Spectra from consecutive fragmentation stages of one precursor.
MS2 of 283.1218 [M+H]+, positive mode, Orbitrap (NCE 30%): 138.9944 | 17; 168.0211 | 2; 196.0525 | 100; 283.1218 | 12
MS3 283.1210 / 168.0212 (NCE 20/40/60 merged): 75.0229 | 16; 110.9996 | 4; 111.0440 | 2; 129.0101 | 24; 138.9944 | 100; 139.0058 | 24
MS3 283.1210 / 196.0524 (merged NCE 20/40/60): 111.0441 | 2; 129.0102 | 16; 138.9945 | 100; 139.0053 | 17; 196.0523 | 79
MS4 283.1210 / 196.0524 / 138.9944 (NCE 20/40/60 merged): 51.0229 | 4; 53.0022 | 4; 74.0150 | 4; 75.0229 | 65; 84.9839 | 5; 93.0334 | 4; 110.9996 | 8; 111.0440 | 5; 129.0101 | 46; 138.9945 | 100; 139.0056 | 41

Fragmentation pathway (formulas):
C14H20ClN2O2+, minus C6H13NO gives C8H7ClNO+
C14H20ClN2O2+, minus C4H9NO gives C10H11ClNO+, minus C3H7N gives C7H4ClO+
{"formula": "C14H19ClN2O2", "smiles": "O=C(NCCCN1CCOCC1)c1ccc(Cl)cc1", "name": "Eprobemide"}
